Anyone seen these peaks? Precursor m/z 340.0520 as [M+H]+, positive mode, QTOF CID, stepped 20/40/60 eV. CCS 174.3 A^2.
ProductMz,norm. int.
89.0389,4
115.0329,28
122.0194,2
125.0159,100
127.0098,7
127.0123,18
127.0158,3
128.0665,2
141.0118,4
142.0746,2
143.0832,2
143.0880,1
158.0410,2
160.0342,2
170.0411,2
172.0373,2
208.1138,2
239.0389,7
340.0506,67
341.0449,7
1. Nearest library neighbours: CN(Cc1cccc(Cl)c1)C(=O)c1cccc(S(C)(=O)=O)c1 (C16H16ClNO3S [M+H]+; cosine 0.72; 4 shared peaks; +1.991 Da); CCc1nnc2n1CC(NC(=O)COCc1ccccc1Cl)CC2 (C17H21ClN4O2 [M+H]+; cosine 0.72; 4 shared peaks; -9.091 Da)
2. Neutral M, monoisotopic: 339.0444
3. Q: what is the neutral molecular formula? C14H14ClN3O3S
4. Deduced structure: CCc1nnsc1C(=O)N(CC(=O)O)Cc1ccc(Cl)cc1
